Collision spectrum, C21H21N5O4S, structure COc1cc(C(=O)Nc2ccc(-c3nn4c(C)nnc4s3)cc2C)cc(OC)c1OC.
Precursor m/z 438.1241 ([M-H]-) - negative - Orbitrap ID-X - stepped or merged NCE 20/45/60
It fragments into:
57.9751	39
65.0390	31
81.0340	82
109.0290	55
113.0049	551
120.0084	46
135.0321	77
137.0240	156
280.0490	47
281.0933	34
295.0723	381
310.0960	219
325.1193	213
408.0778	391	C19H14N5O4S-
423.1003	32	C20H17N5O4S-
438.1240	999	C21H20N5O4S-
